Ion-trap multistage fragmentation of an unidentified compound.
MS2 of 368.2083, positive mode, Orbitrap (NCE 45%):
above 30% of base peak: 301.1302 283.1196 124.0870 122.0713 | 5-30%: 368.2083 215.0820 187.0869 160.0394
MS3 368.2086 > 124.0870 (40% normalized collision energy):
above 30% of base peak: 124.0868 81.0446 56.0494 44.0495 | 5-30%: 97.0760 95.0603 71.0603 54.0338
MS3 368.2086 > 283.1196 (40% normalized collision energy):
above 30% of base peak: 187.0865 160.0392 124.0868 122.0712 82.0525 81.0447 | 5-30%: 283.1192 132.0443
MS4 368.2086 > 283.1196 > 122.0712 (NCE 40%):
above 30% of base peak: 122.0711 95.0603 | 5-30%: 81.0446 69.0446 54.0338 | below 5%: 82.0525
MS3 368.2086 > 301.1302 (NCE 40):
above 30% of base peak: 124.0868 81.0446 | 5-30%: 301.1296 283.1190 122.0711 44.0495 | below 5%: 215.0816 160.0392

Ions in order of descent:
C20H26N5O2+ -(C14H16N2O2)-> C6H10N3+
C20H26N5O2+ -(C5H11N)-> C15H15N4O2+ -(C9H7NO2)-> C6H8N3+
C20H26N5O2+ -(C2H11O2)-> C18H15N5+
1. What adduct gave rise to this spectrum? [M+H]+
2. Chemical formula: C20H25N5O2
3. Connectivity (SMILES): c12cncn1CCN(C(=O)NCc1ccc(C(=O)N3CCCCC3)cc1)C2
